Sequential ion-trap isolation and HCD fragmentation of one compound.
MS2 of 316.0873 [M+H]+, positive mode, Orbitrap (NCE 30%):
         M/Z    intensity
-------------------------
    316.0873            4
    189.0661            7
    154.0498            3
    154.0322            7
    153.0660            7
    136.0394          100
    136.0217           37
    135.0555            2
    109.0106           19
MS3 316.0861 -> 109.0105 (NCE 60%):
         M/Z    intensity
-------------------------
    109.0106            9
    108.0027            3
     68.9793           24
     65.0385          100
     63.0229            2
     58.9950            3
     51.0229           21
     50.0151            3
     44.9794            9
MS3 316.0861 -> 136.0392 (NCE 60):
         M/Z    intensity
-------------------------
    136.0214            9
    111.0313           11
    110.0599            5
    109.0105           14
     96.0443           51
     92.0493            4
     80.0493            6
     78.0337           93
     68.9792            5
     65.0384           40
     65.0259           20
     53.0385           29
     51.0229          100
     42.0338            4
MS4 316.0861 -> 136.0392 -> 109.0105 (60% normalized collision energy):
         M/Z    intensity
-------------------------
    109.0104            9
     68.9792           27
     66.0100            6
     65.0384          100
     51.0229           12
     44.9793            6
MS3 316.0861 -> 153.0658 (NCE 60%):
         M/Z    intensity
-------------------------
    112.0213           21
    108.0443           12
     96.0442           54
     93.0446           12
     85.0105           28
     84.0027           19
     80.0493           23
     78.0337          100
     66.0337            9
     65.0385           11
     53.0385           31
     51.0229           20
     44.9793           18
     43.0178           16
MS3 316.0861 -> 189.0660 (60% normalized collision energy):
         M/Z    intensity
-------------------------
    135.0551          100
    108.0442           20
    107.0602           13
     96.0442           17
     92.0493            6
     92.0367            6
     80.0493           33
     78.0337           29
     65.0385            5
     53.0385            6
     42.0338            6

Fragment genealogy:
C14H14N5O2S+ -(C7H8N4S)-> C7H6NO2+
C14H14N5O2S+ -(C7H5N3S)-> C7H9N2O2+
What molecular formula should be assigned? C14H13N5O2S
Any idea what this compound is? 2-methoxy-N-{[1-(thiophen-3-yl)-1H-1,2,3-triazol-4-yl]methyl}pyridine-3-carboxamide
Can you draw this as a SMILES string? COc1ncccc1C(=O)NCc1cn(-c2ccsc2)nn1
